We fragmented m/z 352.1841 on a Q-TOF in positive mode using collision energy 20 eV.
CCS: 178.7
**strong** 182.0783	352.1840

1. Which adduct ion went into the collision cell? [M+H]+
2. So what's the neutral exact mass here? 351.1758
3. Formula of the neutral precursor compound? C18H23F2N3O2
4. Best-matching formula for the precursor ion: C18H24F2N3O2+
5. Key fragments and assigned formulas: 182.0783 C10H10F2N+
6. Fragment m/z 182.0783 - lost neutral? C8H14N2O2
7. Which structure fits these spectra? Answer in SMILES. C1Cc2cc(F)c(F)cc2N(CC(=O)N2CCCC(NC(C)=O)C2)C1
